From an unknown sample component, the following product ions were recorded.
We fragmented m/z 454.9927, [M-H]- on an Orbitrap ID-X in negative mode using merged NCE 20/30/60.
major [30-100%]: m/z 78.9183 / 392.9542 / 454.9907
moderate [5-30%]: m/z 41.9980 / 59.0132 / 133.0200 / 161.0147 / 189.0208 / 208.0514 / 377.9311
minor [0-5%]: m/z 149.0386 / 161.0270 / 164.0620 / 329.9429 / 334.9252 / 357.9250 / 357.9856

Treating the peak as [M-H]- leaves a neutral of 454.9927 + 1.0073 = 456.0000 Da.
Allowing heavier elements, C17H15BrClFN4O3 fits at -0.1 ppm (RDBE 11).
Fragment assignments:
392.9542 C15H8BrClFN4O-, loss of C2H6O2
78.9183 Br-, loss of C17H14ClFN4O3; bromide
59.0132 C2H3O2-, loss of C15H11BrClFN4O
41.9980 CNO-, loss of C16H14BrClFN3O2; cyanate
Identified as Selumetinib (C17H15BrClFN4O3); SMILES: c1(Br)ccc(Nc2c(C(=O)NOCCO)cc3c(ncn3C)c2F)c(Cl)c1
What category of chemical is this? Organoheterocyclic compounds > Benzimidazoles
